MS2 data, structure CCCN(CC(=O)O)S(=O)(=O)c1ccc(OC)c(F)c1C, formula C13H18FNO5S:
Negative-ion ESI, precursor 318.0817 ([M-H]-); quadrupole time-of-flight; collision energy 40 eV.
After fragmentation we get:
+++ [>30%]: m/z 119.051 [C8H7O-], 139.056 [C8H8FO-]
++ [5-30%]: m/z 89.040 [C7H5-], 91.056, 104.027 [C7H4O-], 124.033 [C7H5FO-], 203.019 [C8H8FO3S-]
+ [<5%]: m/z 93.035
Ion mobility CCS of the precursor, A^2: 172.6
